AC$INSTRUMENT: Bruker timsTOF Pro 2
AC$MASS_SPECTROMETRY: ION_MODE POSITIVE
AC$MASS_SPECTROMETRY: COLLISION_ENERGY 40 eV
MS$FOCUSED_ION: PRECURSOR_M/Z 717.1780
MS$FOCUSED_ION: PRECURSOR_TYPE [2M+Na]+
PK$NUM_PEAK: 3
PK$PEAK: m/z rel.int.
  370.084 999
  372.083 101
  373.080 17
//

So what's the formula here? C16H17N3O4S
